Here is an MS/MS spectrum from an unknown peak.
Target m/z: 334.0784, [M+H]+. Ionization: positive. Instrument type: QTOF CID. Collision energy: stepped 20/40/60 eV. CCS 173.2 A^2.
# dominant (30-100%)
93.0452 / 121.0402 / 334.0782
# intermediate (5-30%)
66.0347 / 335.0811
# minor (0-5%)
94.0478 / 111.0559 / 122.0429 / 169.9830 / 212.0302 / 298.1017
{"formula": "C16H16ClN3OS", "smiles": "Cc1cnc(C(=O)N2CC(C)CSc3ccc(Cl)cc32)cn1", "name": "7-chloro-3-methyl-5-(5-methylpyrazine-2-carbonyl)-2,3,4,5-tetrahydro-1,5-benzothiazepine"}
